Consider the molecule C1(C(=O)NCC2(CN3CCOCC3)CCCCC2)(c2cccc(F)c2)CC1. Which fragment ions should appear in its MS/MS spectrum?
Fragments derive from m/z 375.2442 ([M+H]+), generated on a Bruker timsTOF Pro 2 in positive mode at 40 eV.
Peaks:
Ion m/z	rel_int
67.055	0.02
88.076	0.04
100.076	0.04
109.045	0.04
109.102	0.07
115.055	0.03
135.061	1.00
137.075	0.03
163.056	0.61
180.082	0.11
192.082	0.05
196.170	0.08
288.176	0.44
375.245	0.20
